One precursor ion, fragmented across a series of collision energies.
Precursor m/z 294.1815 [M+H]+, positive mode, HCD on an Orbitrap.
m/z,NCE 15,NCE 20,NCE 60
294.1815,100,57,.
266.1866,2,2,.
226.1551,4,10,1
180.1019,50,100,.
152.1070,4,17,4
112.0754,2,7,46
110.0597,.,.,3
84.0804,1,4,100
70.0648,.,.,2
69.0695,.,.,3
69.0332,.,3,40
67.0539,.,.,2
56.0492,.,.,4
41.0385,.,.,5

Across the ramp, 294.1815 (C15H24N3O3+) is the base peak at the low end and 84.0804 (C5H10N+) at the high end.
Fragments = 180.1019 C10H14NO2+; 152.1070 C9H14NO+; 112.0754 C6H10NO+; 84.0804 C5H10N+; 69.0332 C4H5O+
Formula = C15H23N3O3
Smiles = CC1C(=O)NCCN1C(=O)C1CCCN(C(=O)C2CC2)C1
